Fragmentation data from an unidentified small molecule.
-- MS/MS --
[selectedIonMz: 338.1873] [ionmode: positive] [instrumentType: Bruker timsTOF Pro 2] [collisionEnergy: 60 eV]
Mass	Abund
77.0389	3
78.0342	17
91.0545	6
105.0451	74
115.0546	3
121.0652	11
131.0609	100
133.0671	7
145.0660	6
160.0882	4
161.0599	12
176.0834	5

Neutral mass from [M+H]+: 338.1873 - 1.0073 = 337.1800 Da.
We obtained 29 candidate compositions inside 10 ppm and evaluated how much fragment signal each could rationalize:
C17H24FN3O3 -0.4 ppm, 100%
C20H23N3O2 +3.0 ppm, 97%
C17H27N3O2S -7.0 ppm, 100%
Fragment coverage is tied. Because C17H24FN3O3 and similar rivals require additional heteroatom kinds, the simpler C20H23N3O2 is chosen (+3.0 ppm; RDBE 11).
The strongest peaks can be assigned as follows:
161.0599 C10H9O2+, loss of C10H15N3
145.0660 C10H9O+, loss of C10H15N3O
133.0671 C9H9O+, loss of C11H15N3O
131.0609 C8H7N2+, loss of C12H17NO2
121.0652 C8H9O+, loss of C12H15N3O
Cleavage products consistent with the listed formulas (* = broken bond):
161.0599 *CC(*)c1ccc(OC)cc1OC
131.0609 *Cc1cn2ccccc2n1
Conclusion: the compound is COc1ccc(C2CCCN2Cc2cn3ccccc3n2)c(OC)c1, formula C20H23N3O2.
